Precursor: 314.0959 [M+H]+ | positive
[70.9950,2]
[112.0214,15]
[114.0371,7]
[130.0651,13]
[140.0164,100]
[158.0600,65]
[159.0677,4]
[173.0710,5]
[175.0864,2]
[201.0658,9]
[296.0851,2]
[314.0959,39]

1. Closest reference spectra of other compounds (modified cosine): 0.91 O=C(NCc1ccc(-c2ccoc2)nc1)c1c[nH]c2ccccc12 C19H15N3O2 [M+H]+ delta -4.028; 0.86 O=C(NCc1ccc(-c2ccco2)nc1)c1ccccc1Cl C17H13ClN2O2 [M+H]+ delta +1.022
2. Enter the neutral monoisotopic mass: 313.0885
3. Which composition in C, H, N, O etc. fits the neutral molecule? C16H15N3O2S
4. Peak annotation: 201.0658 C11H9N2O2+, 173.0710 C10H9N2O+, 159.0677 C10H9NO+, 158.0600 C10H8NO+, 140.0164 C6H6NOS+, 130.0651 C9H8N+, 114.0371 C5H8NS+, 112.0214 C5H6NS+
5. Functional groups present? amide, pyridine, furan, thiazole
6. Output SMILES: Cc1nc(C)c(C(=O)NCc2ccc(-c3ccco3)nc2)s1
7. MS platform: Orbitrap ID-X
8. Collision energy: 45% (normalized)
